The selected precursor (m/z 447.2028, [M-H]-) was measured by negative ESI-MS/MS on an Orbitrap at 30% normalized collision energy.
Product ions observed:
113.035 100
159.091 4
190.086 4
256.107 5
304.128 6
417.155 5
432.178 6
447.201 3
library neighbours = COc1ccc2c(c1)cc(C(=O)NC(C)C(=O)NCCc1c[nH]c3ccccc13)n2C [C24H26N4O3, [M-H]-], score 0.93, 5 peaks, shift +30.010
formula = C25H28N4O4
fragments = 432.178 C24H24N4O4-; 417.155 C23H21N4O4-; 304.128 C15H18N3O4-; 256.107 C14H14N3O2-; 159.091 C10H11N2-; 113.035 C4H5N2O2-
class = Organic acids and derivatives > Carboxylic acids and derivatives
smiles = COc1ccc(OC)c2c1cc(C(=O)NC(C)C(=O)NCCc1c[nH]c3ccccc13)n2C
